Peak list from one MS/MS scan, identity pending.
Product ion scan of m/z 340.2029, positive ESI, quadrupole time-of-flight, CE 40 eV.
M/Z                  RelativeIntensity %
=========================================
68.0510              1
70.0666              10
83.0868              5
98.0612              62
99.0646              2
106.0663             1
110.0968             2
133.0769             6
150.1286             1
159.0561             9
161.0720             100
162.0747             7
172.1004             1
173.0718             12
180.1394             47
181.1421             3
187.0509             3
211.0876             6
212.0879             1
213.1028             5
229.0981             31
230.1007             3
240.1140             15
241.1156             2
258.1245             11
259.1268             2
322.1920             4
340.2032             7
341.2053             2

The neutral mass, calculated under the [M+H]+ assumption, is 340.2029 - 1.0073 = 339.1956 Da.
At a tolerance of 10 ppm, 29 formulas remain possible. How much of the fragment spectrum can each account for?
C17H26FN3O3 -0.6 ppm, 45%
C11H27FN7O2P +2.5 ppm, 62%
C20H25N3O2 +2.8 ppm, 72%
C15H26ClN7 +5.3 ppm, 56%
C13H22FN9O +7.3 ppm, 59%
Formula C20H25N3O2 matches the most product ion signal (+2.8 ppm, 10 rings plus double bonds).
Explaining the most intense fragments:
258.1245 C14H16N3O2+, loss of C6H10
240.1140 C14H14N3O+, loss of C6H12O
229.0981 C13H13N2O2+, loss of C7H13N
180.1394 C11H18NO+, loss of C9H8N2O
173.0718 C10H9N2O+, loss of C10H17NO
161.0720 C9H9N2O+, loss of C11H17NO
98.0612 C5H8NO+, loss of C15H18N2O
Observed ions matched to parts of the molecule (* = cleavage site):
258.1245 *N1CCC(C(=O)Nc2ccc(-c3cnco3)cc2)C1
180.1394 *C(=O)C1CCN(C2CCCCC2)C1
161.0720 *Nc1ccc(-c2cnco2)cc1
98.0612 *C(=O)C1CCN(*)C1
Solution: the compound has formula C20H25N3O2 and SMILES C1CCCCC1N1CCC(C(=O)Nc2ccc(-c3cnco3)cc2)C1.
